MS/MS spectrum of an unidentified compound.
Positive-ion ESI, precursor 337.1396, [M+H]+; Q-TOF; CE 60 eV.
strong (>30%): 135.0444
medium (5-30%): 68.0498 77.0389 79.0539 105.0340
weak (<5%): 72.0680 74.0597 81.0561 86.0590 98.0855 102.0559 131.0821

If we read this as [M+H]+, the neutral should be 337.1396 - 1.0073 = 336.1323 Da.
Within 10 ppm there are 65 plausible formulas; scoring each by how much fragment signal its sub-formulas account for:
C12H16F4N6O +0.5 ppm, 100%
C16H20N2O6 +0.6 ppm, 100%
C17H16N6O2 -3.4 ppm, 100%
Fragment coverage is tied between C16H20N2O6 and C17H16N6O2; the assignment is C16H20N2O6 (+0.6 ppm, RDBE 8).
Given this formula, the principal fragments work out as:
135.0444 C8H7O2+, loss of C8H14N2O4; methylenedioxybenzyl or methoxybenzoyl
105.0340 C7H5O+, loss of C9H16N2O5
79.0539 C6H7+, loss of C10H14N2O6
77.0389 C6H5+, loss of C10H16N2O6; phenyl
68.0498 C4H6N+, loss of C12H15NO6
Bond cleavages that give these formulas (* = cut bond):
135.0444 *Cc1ccc2c(c1)OCO2
All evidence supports C16H20N2O6 with the connectivity CN(CC(=O)O)C1CN(C(=O)Cc2ccc3c(c2)OCO3)CC1O.
